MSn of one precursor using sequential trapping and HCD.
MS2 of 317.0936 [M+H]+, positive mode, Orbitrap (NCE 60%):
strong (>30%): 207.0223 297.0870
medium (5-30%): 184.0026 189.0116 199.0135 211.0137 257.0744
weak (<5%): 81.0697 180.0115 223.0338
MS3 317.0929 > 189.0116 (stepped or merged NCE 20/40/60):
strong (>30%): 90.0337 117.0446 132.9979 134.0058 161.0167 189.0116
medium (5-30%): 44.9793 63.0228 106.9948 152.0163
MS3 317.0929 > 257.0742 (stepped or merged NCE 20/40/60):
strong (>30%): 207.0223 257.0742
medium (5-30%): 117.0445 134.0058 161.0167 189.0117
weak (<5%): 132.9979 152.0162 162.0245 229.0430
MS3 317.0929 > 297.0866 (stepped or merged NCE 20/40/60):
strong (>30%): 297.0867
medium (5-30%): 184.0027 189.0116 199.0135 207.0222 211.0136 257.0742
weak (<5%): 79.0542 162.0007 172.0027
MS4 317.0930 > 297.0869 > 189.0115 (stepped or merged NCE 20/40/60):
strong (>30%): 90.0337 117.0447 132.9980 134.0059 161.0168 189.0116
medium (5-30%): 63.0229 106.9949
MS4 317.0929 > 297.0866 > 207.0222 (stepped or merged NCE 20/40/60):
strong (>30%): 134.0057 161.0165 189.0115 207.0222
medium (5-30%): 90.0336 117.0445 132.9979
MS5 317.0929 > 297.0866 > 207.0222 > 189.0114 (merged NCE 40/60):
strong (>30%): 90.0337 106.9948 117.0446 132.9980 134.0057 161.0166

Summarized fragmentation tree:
C14H16F3N2OS+ -(F3H3)-> C14H13N2OS+
C14H16F3N2OS+ -(FH)-> C14H15F2N2OS+
Question: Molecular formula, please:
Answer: C14H15F3N2OS
Question: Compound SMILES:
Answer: OCC1CCN(c2nc3c(C(F)(F)F)cccc3s2)CC1
